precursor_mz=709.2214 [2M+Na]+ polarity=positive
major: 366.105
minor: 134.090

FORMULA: C18H18FN3OS
INSTRUMENT: Bruker timsTOF Pro 2
COLLISION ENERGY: 20 eV
CCS: 252.7
